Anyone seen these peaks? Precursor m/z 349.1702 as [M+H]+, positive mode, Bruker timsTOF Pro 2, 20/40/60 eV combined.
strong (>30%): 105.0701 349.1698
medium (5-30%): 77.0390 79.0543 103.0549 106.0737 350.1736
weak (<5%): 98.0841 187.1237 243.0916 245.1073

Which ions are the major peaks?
105.0701 C8H9+; 103.0549 C8H7+; 98.0841 C5H10N2+; 79.0543 C6H7+; 77.0390 C6H5+
Formula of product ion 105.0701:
C8H9+
Precursor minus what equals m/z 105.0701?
C9H16N4O2S
Any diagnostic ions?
77.0390 = phenyl
Anyone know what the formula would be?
C17H24N4O2S
Which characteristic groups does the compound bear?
tertiary amine, sulfonamide, benzene ring, pyrazole
What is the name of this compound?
1-[(1-methyl-1H-pyrazol-4-yl)sulfonyl]-4-[(4-methylphenyl)methyl]-1,4-diazepane
Connectivity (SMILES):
Cc1ccc(CN2CCCN(S(=O)(=O)c3cnn(C)c3)CC2)cc1
